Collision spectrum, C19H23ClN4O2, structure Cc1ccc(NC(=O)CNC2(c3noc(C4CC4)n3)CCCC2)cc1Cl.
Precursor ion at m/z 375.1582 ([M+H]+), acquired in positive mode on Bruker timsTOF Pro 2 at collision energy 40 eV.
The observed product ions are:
67.055, 5 = C5H7+
96.081, 100 = C6H10N+
109.076, 5 = C6H9N2+
142.042, 14 = C7H9ClN+
177.103, 5 = C10H13N2O+
265.111, 20 = C14H18ClN2O+
CCS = 191.3
